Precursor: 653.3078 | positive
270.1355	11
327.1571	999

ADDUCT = [2M+H]+
FORMULA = C16H18N6O2
FRAGMENTS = 327.1571 C16H19N6O2+
GROUPS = nitrile, pyridine, pyrrolidine, pyrimidine
SMILES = Cn1c(N2CCC(Nc3ccnc(C#N)c3)C2)cc(=O)n(C)c1=O
INSTRUMENT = Bruker timsTOF Pro 2
COLLISION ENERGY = 40 eV
CCS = 230.0
